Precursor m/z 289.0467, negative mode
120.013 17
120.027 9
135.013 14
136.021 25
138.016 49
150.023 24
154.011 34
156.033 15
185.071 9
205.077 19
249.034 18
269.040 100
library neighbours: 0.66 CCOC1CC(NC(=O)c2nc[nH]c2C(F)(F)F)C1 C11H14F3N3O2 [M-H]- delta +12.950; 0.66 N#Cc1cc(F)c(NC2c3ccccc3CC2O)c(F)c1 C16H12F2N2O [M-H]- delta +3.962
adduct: [M-H]-
candidate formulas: C11H12F2N2O3S (+1.1 ppm), C19H11FS (-8.9 ppm), C9H16ClFO7 (-9.9 ppm); 62 CHNOPSFCl formulas within 10 ppm
formula: C11H12F2N2O3S
fragments: 269.040 C11H10FN2O3S-; 249.034 C11H9N2O3S-; 150.023 C4H8NO3S-; 138.016 C7H2F2N-; 135.013 C4H7O3S-; 120.013 C3H6NO2S-
groups: alcohol; nitrile; sulfonamide; benzene ring; aryl fluoride
smiles: CCC(CO)NS(=O)(=O)c1c(F)cc(C#N)cc1F
instrument: Bruker timsTOF Pro 2
collision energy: 20 eV
ccs: 219.0
